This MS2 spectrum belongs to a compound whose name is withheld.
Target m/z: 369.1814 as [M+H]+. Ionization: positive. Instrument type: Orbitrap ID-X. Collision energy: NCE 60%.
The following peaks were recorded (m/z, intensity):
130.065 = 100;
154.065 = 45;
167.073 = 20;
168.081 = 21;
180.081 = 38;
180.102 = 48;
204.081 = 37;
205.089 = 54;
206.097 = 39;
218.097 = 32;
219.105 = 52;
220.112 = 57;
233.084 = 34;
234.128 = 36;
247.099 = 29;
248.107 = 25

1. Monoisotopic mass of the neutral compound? 368.1736
2. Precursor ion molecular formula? C21H25N2O4+
3. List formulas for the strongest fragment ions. 220.112 C16H14N+; 219.105 C16H13N+; 205.089 C15H11N+; 180.102 C10H14NO2+; 130.065 C9H8N+
4. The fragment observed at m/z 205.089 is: C15H11N+
5. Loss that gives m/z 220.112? C5H11NO4
6. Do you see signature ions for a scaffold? 130.065 = indolylmethyl (quinolinium)
7. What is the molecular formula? C21H24N2O4
8. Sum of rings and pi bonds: 11
9. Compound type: Alkaloids and derivatives / Vobasan alkaloids
10. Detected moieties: ester; ketone; methoxy; benzene ring; indole
11. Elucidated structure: CC=C1C[N+](C)([O-])C2Cc3c([nH]c4ccccc34)C(=O)CC1C2C(=O)OC
